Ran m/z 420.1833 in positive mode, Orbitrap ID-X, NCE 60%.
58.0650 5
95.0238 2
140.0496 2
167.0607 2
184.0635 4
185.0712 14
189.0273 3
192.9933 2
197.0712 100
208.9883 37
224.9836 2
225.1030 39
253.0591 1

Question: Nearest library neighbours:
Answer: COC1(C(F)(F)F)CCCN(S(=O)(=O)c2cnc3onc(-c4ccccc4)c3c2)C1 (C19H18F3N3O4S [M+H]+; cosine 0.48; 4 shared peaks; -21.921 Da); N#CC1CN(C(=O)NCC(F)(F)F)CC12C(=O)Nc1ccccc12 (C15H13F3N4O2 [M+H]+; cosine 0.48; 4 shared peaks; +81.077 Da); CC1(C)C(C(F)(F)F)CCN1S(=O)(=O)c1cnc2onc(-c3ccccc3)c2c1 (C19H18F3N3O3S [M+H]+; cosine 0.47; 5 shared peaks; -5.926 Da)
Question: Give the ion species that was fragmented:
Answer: [M+H]+
Question: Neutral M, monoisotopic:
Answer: 419.1764
Question: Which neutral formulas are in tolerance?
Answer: C17H27ClF5N3O (-0.6 ppm), C25H26ClN3O (-1.0 ppm), C18H25F4N5S (-1.6 ppm), C12H25ClF3N9O2 (-2.8 ppm), C26H29NS2 (+4.5 ppm); 68 CHNOPSFCl formulas within 5 ppm
Question: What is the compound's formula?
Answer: C25H26ClN3O
Question: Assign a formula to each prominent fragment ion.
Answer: 225.1030 C14H13N2O+, 197.0712 C12H9N2O+, 185.0712 C11H9N2O+, 58.0650 C3H8N+
